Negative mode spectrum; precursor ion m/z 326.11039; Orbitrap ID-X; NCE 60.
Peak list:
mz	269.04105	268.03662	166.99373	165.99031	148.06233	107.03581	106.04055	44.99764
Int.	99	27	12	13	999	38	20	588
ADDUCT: [M+HCOO]-
FORMULA: C11H15N5O4
NAME: 2-Methyladenosine
SMILES: Cc1nc(N)c2ncn(C3OC(CO)C(O)C3O)c2n1
